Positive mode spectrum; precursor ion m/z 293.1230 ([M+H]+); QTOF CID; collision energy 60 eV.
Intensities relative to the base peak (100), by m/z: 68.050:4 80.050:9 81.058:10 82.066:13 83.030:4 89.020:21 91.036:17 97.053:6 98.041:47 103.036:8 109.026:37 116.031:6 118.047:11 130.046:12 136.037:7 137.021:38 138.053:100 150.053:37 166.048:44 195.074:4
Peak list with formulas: 166.048 C6H7F3NO+, 138.053 C5H7F3N+, 137.021 C5H4F3O+
m/z 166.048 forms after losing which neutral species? C5H9N3O
Molecular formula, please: C11H15F3N4O2
Top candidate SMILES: CCc1nc(CN2CC(C(N)=O)C(C(F)(F)F)C2)no1
